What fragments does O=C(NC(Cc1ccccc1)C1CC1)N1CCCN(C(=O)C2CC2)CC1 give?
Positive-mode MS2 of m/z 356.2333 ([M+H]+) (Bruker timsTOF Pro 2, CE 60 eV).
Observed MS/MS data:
30-100%: 91.0546 [C7H7+] 101.1079 [C5H13N2+] | 5-30%: 117.0702 [C9H9+] 126.0922 [C7H12NO+] 127.0876 [C6H11N2O+] | 0-5%: 84.0813 [C5H10N+] 99.0924 [C5H11N2+] 115.0557 [C9H7+]
CCS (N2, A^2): 180.8
